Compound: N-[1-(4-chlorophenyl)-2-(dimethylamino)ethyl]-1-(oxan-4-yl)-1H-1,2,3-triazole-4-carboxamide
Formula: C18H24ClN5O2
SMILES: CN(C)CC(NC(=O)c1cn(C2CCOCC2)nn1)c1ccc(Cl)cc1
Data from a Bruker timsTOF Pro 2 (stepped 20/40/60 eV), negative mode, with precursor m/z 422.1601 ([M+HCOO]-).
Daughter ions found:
124.076 13
152.072 4
152.083 7 C7H10N3O-
192.022 2 C10H7ClNO-
290.083 87
348.149 81
349.143 2 C17H22ClN4O2-
376.154 100 C18H23ClN5O2-
